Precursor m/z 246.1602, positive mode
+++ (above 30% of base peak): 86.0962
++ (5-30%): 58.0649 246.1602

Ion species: [M+H]+
Give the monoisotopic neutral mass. 245.1528
Empirical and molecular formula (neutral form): C14H19N3O
SMILES: CCN(CC)CCc1nc(-c2ccccc2)no1
What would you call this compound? Oxolamine
Which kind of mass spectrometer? Orbitrap ID-X
Energy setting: stepped or merged NCE 15/20/60
